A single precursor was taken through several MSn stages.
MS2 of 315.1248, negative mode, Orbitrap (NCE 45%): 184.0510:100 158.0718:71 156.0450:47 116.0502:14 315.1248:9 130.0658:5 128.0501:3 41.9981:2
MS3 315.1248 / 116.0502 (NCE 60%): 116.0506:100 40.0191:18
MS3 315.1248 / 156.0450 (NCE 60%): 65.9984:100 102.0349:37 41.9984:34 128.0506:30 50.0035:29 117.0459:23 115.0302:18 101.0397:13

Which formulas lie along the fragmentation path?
C19H15N4O-, minus C11H9N3O gives C8H6N-
C19H15N4O-, minus C9H9N3 gives C10H6NO-
1. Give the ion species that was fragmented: [M-H]-
2. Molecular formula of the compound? C19H16N4O
3. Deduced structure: O=C(Cn1ccc2ccccc21)Nc1ccc(-c2ccn[nH]2)cc1
